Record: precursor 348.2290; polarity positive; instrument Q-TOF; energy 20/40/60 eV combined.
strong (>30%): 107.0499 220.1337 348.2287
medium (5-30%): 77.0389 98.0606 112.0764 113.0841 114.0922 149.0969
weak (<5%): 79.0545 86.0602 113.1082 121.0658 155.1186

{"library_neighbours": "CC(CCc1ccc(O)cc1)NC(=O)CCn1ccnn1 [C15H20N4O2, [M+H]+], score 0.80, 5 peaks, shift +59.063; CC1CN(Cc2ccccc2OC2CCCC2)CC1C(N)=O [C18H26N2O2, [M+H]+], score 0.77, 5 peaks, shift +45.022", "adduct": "[M+H]+", "candidate_formulas": "C19H29N3O3 (+2.4 ppm), C16H33N3O3S (-7.3 ppm), C14H27F2N7O (-8.0 ppm), C24H29NO (-9.2 ppm); 19 CHNOPSFCl formulas within 10 ppm", "formula": "C19H29N3O3", "fragments": "220.1337 C13H18NO2+, 149.0969 C10H13O+, 114.0922 C6H12NO+, 113.0841 C6H11NO+, 112.0764 C6H10NO+, 107.0499 C7H7O+, 98.0606 C5H8NO+, 77.0389 C6H5+", "diagnostic_ions": "107.0499 = hydroxybenzyl; 77.0389 = phenyl", "groups": "amide; phenol; tertiary amine; benzene ring; piperazine", "smiles": "CC(=O)N1CCN(CCNC(=O)C(C)(C)Cc2ccc(O)cc2)CC1", "name": "N-[2-(4-acetylpiperazin-1-yl)ethyl]-3-(4-hydroxyphenyl)-2,2-dimethylpropanamide"}
